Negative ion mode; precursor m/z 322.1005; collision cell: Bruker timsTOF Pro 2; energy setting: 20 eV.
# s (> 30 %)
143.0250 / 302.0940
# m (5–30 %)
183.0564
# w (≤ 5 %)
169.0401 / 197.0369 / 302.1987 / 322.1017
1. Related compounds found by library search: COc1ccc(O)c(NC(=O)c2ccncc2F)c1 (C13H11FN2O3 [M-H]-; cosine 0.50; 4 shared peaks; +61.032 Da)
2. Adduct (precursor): [M-H]-
3. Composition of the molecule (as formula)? C18H14FN3O2
4. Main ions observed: 302.0940 C18H12N3O2-; 183.0564 C11H7N2O-; 143.0250 C8H3N2O-
5. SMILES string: N#Cc1ccc(F)c(NC(=O)C2CC(=O)N(c3ccccc3)C2)c1
